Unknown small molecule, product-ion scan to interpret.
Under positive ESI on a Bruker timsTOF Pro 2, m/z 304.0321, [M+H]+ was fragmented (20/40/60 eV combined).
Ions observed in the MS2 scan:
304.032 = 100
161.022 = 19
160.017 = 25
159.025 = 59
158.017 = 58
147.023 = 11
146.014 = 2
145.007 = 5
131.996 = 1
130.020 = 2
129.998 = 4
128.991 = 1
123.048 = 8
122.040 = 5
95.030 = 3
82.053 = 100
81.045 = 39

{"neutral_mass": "303.0245", "precursor_ion": "C11H12ClFN3O2S+", "fragments": "158.017 C7H6ClFN+; 147.023 C4H7N2O2S+; 145.007 C4H5N2O2S+; 129.998 C6H4ClF+; 122.040 C7H5FN+; 82.053 C4H6N2+; 81.045 C4H5N2+", "formula": "C11H11ClFN3O2S", "rdbe": "7", "groups": "aniline nitrogen, sulfonamide, benzene ring, pyrazole, aryl fluoride, aryl chloride", "name": "N-(3-chloro-4-fluorophenyl)-N,1-dimethyl-1H-pyrazole-4-sulfonamide", "smiles": "CN(c1ccc(F)c(Cl)c1)S(=O)(=O)c1cnn(C)c1"}
